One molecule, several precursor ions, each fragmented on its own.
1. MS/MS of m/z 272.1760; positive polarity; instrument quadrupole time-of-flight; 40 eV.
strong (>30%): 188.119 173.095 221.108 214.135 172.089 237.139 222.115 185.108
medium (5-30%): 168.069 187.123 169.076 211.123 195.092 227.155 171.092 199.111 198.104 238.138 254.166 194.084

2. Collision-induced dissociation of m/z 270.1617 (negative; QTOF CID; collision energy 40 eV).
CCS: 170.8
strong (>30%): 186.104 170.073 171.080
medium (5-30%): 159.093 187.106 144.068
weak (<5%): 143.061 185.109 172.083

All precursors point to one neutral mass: 271.1687 from 272.1760 as [M+H]+, 271.1690 from 270.1617 as [M-H]-.
Question: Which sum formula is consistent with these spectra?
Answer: C16H21N3O
Question: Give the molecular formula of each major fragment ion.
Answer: from the [M-H]- precursor, 186.104 C11H12N3-; 170.073 C10H8N3-; 159.093 C10H11N2-
Question: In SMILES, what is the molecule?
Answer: CC(C)c1ccc2ncnc(NC3CC(C)(O)C3)c2c1
